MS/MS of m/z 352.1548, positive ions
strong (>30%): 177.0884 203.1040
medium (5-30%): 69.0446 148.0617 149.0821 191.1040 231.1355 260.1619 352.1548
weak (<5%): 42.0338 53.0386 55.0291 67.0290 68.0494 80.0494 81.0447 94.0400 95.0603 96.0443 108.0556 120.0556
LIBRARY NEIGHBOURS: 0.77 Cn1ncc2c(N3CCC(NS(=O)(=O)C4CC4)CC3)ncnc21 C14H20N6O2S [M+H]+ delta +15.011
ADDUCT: [M+H]+
CANDIDATE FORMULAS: C14H21N7O2S (-0.6 ppm), C11H19F2N7O4 (+2.5 ppm), C11H22FN7O3S (-3.9 ppm), C15H22N5O3P (+4.3 ppm); 25 CHNOPSFCl formulas within 5 ppm
FORMULA: C14H21N7O2S
PRECURSOR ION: C14H22N7O2S+
SMILES: Cn1c(-c2ccn[nH]2)nnc1N1CCC(N2CCCS2(=O)=O)CC1
INSTRUMENT: Orbitrap ID-X, MSn scans merged into one pseudo-MS2
COLLISION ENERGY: NCE 20/40/45/60 merged
